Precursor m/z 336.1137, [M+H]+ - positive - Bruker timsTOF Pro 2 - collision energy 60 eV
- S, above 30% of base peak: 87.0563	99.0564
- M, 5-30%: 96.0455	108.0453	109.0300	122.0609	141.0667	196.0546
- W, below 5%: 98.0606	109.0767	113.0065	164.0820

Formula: C14H17N5O3S
Name: 1-(2-{[4-methyl-5-(2-methylfuran-3-yl)-4H-1,2,4-triazol-3-yl]sulfanyl}propanoyl)imidazolidin-2-one
Smiles: Cc1occc1-c1nnc(SC(C)C(=O)N2CCNC2=O)n1C
